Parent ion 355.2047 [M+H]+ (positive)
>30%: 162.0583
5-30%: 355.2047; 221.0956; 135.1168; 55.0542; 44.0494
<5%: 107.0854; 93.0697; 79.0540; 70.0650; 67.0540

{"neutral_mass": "354.1977", "candidate_formulas": "C18H30N2O3S (-0.8 ppm), C12H31N6O2PS (+2.1 ppm), C18H28ClFN4 (-3.5 ppm); 22 CHNOPSFCl formulas within 5 ppm", "formula": "C18H30N2O3S", "precursor_ion": "C18H31N2O3S+", "fragments": "221.0956 C8H17N2O3S+, 162.0583 C6H12NO2S+, 135.1168 C10H15+, 55.0542 C4H7+, 44.0494 C2H6N+", "groups": "amide, sulfone, tertiary amine", "smiles": "CN(CC(=O)N(C)C1C2CC3CC(C2)CC1C3)C1CCS(=O)(=O)C1", "instrument": "Orbitrap ID-X, MSn scans merged into one pseudo-MS2", "collision_energy": "NCE 20/30/40/60 merged"}
